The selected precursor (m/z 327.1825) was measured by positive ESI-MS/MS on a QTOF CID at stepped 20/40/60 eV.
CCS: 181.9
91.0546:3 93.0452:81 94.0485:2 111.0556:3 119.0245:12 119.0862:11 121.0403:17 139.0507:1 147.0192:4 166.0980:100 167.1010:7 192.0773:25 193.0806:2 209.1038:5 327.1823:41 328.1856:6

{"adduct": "[M+H]+", "neutral_mass": "326.1743", "formula": "C18H22N4O2", "fragments": "192.0773 C9H10N3O2+, 166.0980 C8H12N3O+, 121.0403 C6H5N2O+, 119.0245 C6H3N2O+, 93.0452 C5H5N2+", "smiles": "Cc1ccc(C(C)NC(=O)Nc2ccnc(C(=O)N(C)C)c2)cc1"}
